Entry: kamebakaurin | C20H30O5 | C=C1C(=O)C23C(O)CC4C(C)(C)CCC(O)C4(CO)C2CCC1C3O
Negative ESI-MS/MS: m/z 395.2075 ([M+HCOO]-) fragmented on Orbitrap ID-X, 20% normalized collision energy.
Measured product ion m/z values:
(44.9976 1000),
(331.1906 84) [C20H27O4-],
(349.2009 173) [C20H29O5-],
(395.2067 413)
